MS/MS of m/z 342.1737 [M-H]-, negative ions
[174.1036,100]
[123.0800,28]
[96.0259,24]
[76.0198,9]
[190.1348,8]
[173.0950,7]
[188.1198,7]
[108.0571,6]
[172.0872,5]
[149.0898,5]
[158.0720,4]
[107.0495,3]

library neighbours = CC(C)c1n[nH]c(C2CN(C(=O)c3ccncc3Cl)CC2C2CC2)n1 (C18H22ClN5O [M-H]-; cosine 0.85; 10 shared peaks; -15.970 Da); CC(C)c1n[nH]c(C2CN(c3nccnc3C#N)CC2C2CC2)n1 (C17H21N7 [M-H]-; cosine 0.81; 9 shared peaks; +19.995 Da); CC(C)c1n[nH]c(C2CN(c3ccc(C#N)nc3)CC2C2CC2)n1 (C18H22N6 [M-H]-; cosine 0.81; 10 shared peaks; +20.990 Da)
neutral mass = 343.1808
formula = C18H22FN5O
groups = amide, pyridine, pyrrolidine, aryl fluoride
smiles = CC(C)c1n[nH]c(C2CN(C(=O)c3ccncc3F)CC2C2CC2)n1
name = 4-[(3R,4R)-3-cyclopropyl-4-[3-(propan-2-yl)-1H-1,2,4-triazol-5-yl]pyrrolidine-1-carbonyl]-3-fluoropyridine
instrument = Bruker timsTOF Pro 2
collision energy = 60 eV
ccs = 186.6
